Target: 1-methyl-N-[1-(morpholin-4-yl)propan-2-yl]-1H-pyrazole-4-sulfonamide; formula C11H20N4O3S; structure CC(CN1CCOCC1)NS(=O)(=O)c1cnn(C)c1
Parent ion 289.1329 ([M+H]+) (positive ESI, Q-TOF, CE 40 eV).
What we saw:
Mass | Rel. Int.
84.082 | 12
86.061 | 7
97.041 | 7
98.097 | 4
100.077 | 13
126.093 | 3
128.108 | 100
145.008 | 81
Collision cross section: 162.5
